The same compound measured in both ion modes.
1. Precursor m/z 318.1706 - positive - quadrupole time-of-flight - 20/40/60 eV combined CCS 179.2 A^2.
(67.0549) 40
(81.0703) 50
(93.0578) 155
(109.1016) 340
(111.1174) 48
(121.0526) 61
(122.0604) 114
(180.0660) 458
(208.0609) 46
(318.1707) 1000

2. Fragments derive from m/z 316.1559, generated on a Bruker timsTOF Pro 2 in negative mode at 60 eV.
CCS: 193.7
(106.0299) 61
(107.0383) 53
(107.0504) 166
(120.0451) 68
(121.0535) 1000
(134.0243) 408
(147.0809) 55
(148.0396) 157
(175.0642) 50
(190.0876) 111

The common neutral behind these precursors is 317.1633 from 318.1706 as [M+H]+, 317.1632 from 316.1559 as [M-H]-.
Determine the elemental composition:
C18H23NO4
Write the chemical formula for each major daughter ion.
from the [M-H]- precursor, 190.0876 C11H12NO2-, 148.0396 C8H6NO2-, 134.0243 C7H4NO2-, 121.0535 C7H7NO-, 107.0504 C7H7O-
Top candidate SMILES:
CC1=CCC(C)(C(=O)Nc2ccc(OCC(=O)O)cc2C)CC1
Known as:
2-[4-(1,4-dimethylcyclohex-3-ene-1-amido)-3-methylphenoxy]acetic acid
